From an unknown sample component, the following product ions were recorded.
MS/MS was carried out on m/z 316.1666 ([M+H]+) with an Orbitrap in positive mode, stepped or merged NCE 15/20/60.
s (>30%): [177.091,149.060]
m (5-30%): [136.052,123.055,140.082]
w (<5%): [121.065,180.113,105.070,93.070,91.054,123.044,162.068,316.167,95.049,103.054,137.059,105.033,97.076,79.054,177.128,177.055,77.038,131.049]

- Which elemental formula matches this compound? C17H21N3O3
- Which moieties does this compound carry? amide, benzene ring, pyrazole
- Write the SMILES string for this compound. CCC(NC(=O)c1cnn(C)c1C)c1ccc2c(c1)OCCO2
